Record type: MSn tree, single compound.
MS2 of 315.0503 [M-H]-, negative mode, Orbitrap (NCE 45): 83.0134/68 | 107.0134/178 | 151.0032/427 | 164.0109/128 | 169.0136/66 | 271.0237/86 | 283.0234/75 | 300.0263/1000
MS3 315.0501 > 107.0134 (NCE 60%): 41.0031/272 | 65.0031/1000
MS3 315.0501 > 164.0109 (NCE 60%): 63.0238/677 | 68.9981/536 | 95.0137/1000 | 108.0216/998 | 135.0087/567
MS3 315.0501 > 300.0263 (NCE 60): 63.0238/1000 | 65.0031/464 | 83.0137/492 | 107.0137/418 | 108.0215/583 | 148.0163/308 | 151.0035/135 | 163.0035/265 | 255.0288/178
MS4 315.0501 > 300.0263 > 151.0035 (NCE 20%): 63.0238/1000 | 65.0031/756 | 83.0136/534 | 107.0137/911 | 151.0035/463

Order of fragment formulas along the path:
C16H11O7- -(C10H8O5)-> C6H3O2-
C16H11O7- -(C8H7O3)-> C8H4O4-
C16H11O7- -(CH3)-> C15H8O7-
Q: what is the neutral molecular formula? C16H12O7
Putative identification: Isorhamnetin
Annotation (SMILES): COc1cc(-c2oc3cc(O)cc(O)c3c(=O)c2O)ccc1O
